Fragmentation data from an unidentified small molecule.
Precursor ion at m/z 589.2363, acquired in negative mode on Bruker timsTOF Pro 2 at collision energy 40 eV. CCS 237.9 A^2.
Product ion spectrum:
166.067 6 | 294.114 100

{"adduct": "[2M-H]-", "precursor_ion": "C30H35F2N2O8-", "formula": "C15H18FNO4", "rdbe": "7", "groups": "carboxylic acid; amide; alcohol; benzene ring; piperidine; aryl fluoride", "smiles": "Cc1cc(C(=O)N2CCC(O)(C(=O)O)CC2)cc(C)c1F"}
